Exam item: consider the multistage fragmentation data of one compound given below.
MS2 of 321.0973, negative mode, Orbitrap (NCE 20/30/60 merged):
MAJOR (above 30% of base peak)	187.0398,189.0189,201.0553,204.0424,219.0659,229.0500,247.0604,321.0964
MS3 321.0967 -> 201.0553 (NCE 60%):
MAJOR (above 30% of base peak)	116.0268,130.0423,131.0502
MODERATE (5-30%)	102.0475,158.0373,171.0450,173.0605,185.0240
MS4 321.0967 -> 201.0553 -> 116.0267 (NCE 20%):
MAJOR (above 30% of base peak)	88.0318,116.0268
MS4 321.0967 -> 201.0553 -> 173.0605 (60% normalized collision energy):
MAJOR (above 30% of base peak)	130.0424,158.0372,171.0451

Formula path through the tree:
C16H17O7- -(C4H8O4)-> C12H9O3- -(C4H5O2)-> C8H4O-
C16H17O7- -(C4H8O4)-> C12H9O3- -(CO)-> C11H9O2-
- Name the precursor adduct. [M-H]-
- Based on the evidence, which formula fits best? C16H18O7
- So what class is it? Naphthopyranones
- Where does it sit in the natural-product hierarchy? Polyketides; Naphthalenes
- SMILES: CC1OC(CCO)CC2(O)C(=O)c3cccc(O)c3C(=O)C12O
- In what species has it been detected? Streptomyces hebeiensis
